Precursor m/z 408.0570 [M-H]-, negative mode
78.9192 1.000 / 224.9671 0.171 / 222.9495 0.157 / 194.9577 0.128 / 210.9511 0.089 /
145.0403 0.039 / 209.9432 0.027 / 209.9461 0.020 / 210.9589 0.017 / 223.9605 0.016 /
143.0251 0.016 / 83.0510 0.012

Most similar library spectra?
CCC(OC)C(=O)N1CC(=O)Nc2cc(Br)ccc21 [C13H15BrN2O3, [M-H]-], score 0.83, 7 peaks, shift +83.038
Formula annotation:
C17H20BrN3O4
Which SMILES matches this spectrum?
CCOC(=O)N1CCCC(C(=O)N2CC(=O)Nc3cc(Br)ccc32)C1
Proposed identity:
ethyl 3-(6-bromo-3-oxo-1,2,3,4-tetrahydroquinoxaline-1-carbonyl)piperidine-1-carboxylate
Which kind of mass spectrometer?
Bruker timsTOF Pro 2
CE:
60 eV
CCS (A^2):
186.8
